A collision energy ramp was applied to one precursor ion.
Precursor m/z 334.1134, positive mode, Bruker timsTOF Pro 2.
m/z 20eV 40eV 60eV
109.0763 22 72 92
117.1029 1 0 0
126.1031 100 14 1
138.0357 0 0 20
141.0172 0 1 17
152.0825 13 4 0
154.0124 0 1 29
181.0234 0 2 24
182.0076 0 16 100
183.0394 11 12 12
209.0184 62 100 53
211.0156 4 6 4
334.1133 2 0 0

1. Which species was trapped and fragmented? [M+H]+
2. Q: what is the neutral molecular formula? C15H16FN5OS
3. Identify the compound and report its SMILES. Cc1cc2sc(NC(=O)NCCc3ccn(C)n3)nc2cc1F
